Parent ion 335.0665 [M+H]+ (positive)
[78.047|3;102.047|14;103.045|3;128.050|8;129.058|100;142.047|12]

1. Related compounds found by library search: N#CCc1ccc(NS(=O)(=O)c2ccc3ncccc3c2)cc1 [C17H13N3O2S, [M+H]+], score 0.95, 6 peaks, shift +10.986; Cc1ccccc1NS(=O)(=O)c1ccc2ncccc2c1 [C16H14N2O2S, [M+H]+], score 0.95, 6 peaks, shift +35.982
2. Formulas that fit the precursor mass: C11H15F4O5P (-0.3 ppm), C11H10N8O3S (-1.3 ppm), C16H12F2N2O2S (+1.4 ppm), C8H17ClFN4O5P (-5.1 ppm), C14H6N8O3 (+8.8 ppm); 109 CHNOPSFCl formulas within 10 ppm
3. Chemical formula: C16H12F2N2O2S
4. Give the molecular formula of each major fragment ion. 142.047 C7H6F2N+, 128.050 C9H6N+
5. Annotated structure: CN(c1cc(F)ccc1F)S(=O)(=O)c1ccc2ncccc2c1
6. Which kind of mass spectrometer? Bruker timsTOF Pro 2
7. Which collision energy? 60 eV
8. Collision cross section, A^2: 173.4
